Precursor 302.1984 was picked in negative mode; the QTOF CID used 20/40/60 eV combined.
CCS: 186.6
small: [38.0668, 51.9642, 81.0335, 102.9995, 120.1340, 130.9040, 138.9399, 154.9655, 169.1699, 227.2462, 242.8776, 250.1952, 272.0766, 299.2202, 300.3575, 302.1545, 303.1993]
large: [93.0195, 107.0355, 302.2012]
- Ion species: [M-H]-
- Mass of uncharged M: 303.2059
- Give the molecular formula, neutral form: C16H25N5O
- Major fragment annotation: 107.0355 C4H3N4-; 93.0195 C3HN4-
- SMILES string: CCC(C)(C)C1CCC(NC(=O)Cn2cnc(C#N)n2)CC1
